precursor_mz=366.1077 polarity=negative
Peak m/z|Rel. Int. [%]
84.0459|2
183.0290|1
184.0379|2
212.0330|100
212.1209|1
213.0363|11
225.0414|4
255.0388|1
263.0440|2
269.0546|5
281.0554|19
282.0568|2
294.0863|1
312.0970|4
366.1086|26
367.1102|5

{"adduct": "[M-H]-", "candidate_formulas": "C17H16F3N3O3 (+1.6 ppm), C25H15F2N (-6.2 ppm), C10H19F2N9S2 (-6.3 ppm), C16H24ClF2NO2S (-9.4 ppm); 104 CHNOPSFCl formulas within 10 ppm", "formula": "C17H16F3N3O3", "fragments": "281.0554 C13H8F3N2O2-; 269.0546 C12H8F3N2O2-; 212.0330 C10H5F3NO-", "smiles": "CN1CCN(C(=O)c2cc3ccc(C(F)(F)F)cc3[nH]c2=O)CCC1=O", "instrument": "Bruker timsTOF Pro 2", "collision_energy": "40 eV", "ccs": "182.5"}
